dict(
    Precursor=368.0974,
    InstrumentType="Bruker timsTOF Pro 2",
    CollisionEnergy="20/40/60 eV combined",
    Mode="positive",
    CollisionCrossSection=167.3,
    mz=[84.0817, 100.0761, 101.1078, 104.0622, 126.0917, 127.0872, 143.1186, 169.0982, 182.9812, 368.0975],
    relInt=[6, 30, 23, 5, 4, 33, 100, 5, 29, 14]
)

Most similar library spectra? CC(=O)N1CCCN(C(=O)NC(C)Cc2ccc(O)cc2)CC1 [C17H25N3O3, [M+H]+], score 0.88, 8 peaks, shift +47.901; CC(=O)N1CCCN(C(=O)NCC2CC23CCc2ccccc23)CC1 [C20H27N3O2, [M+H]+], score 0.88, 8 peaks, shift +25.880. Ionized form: [M+H]+. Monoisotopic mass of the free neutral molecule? 367.0895. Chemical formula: C16H22BrN3O2. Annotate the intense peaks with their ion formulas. 182.9812 C8H8Br+; 169.0982 C8H13N2O2+; 143.1186 C7H15N2O+; 127.0872 C6H11N2O+; 104.0622 C8H8+; 101.1078 C5H13N2+; 100.0761 C5H10NO+; 84.0817 C5H10N+. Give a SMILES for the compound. CC(=O)N1CCCN(C(=O)NCc2cc(C)ccc2Br)CC1.
